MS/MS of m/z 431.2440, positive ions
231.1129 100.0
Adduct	[M+H]+
Formula	C26H30N4O2
Smiles	NC(=O)C1CCCN(c2ccc(C(=O)N3CCC(c4cc5ccccc5[nH]4)CC3)cc2)C1
Instrument	Orbitrap ID-X
Collision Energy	30% (normalized)
